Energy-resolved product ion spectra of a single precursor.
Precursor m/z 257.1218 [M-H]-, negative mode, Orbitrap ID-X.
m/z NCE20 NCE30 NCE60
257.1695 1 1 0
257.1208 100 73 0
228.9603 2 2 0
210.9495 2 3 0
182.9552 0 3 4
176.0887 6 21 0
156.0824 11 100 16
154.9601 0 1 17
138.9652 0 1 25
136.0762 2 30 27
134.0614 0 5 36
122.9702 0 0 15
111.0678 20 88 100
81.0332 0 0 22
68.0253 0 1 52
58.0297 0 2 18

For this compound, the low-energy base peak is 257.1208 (C11H15F2N4O-) and the high-energy base peak is 111.0678 (C4H7N4-).
Formula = C11H16F2N4O
Smiles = CN(Cc1ncn[nH]1)C(=O)C1CCC(F)(F)CC1
